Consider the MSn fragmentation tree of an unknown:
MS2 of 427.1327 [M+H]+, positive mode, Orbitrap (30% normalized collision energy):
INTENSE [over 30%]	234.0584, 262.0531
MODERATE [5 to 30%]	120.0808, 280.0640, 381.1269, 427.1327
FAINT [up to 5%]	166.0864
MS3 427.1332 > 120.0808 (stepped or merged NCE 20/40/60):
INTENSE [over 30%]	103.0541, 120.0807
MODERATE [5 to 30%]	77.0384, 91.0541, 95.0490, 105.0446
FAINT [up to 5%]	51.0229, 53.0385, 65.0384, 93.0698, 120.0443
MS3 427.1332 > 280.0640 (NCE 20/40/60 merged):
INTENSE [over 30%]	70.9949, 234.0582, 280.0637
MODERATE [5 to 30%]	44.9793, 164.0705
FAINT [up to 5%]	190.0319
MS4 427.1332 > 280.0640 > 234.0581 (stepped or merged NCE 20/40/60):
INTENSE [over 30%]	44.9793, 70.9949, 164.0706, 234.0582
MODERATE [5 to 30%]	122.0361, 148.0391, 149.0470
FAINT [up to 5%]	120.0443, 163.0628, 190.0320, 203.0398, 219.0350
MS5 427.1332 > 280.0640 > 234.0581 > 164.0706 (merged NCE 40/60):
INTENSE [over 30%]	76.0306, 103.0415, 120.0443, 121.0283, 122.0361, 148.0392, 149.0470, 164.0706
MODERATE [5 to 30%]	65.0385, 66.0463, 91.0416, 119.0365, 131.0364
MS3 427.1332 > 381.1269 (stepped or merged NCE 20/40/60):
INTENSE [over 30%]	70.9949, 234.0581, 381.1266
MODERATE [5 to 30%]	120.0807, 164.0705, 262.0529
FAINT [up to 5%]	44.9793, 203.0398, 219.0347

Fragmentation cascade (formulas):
C22H23N2O5S+ -(C14H13NO5S)-> C8H10N+
C22H23N2O5S+ -(CH2O2)-> C21H21N2O3S+
Formula: C22H22N2O5S
Smiles: COc1cccc(-c2nc(CC(=O)NC(Cc3ccccc3)C(=O)O)cs2)c1OC
